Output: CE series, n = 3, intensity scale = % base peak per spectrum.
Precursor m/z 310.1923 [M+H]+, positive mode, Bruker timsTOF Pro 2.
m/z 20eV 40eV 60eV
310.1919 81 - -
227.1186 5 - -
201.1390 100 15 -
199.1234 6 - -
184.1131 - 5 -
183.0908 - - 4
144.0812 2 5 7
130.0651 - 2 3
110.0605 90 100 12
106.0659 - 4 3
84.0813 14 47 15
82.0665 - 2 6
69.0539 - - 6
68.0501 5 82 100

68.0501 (C4H6N+) becomes the base peak at high energy, while 201.1390 (C13H17N2+) holds that role at low energy.
Fragments	201.1390 C13H17N2+, 110.0605 C6H8NO+, 84.0813 C5H10N+, 68.0501 C4H6N+
Formula	C19H23N3O
Smiles	Cc1noc(C)c1CN1CCC(c2c[nH]c3ccccc23)CC1
